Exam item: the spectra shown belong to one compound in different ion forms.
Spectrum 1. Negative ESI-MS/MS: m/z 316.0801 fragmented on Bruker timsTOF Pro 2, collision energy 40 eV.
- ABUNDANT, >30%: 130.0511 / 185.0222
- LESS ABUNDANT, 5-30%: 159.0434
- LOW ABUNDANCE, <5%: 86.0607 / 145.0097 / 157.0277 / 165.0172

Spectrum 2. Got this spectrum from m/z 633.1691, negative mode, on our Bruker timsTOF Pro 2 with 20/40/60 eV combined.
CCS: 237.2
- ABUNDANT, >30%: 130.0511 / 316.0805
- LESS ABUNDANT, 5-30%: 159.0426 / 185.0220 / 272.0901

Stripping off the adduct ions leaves 317.0874 from 316.0801 as [M-H]-; 317.0882 from 633.1691 as [2M-H]-.
Empirical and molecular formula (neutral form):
C14H14F3NO4
Exercise: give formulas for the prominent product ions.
from the [M-H]- precursor, 185.0222 C9H4F3O-; 159.0434 C8H6F3-; 130.0511 C5H8NO3-
What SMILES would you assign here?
O=C(O)C1COCCN1C(=O)Cc1ccc(C(F)(F)F)cc1
Q: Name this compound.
4-{2-[4-(trifluoromethyl)phenyl]acetyl}morpholine-3-carboxylic acid
